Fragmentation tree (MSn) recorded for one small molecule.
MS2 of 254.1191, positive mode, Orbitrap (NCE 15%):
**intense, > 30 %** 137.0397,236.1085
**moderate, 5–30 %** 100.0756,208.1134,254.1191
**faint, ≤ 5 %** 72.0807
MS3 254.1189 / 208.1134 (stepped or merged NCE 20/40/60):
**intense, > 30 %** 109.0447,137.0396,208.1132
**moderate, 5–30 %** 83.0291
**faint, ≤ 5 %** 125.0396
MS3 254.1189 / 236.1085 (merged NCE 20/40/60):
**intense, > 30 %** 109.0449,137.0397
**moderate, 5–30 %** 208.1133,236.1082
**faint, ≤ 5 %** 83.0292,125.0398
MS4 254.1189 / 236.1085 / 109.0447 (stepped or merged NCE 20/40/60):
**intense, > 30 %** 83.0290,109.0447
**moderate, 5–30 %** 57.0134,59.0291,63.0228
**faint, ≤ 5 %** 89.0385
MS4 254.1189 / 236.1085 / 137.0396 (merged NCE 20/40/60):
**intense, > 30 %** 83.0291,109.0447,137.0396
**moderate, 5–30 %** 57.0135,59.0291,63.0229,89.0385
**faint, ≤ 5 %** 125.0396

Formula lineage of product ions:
C13H17FNO3+, minus CH2O2 gives C12H15FNO+
C13H17FNO3+, minus H2O gives C13H15FNO2+, minus C6H9NO2 gives C7H6F+
C13H17FNO3+, minus H2O gives C13H15FNO2+, minus C5H9NO gives C8H6FO+
{"adduct": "[M+H]+", "formula": "C13H16FNO3", "smiles": "Cc1cc(F)ccc1C(=O)NCC(C)(C)C(=O)O"}
